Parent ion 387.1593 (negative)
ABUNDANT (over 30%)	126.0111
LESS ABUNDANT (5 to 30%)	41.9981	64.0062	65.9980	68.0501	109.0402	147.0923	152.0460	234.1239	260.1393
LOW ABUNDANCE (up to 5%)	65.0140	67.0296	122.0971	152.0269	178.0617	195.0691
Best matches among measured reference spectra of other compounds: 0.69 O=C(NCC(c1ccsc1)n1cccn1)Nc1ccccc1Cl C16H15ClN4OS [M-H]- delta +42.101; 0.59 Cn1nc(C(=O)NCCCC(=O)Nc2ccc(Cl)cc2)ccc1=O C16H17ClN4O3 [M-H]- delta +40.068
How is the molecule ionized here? [M-H]-
Possible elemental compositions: C20H25ClN4O2 (-0.1 ppm), C11H29N6O5PS (+2.1 ppm), C18H24N6O2S (-4.0 ppm); 55 CHNOPSFCl formulas within 5 ppm
Empirical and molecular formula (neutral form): C20H25ClN4O2
Are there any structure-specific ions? 41.9981 = cyanate
What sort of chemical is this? Organoheterocyclic compounds > Diazinanes > Piperazines
functional_groups: aniline nitrogen, benzene ring, piperazine, pyrimidine, aryl chloride
Tentative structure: c1ccc(Cl)cc1N1CCN(c2cc(=O)n(C3CCCCC3)c(=O)[nH]2)CC1
Which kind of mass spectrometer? Orbitrap ID-X
CE: 60% (normalized)
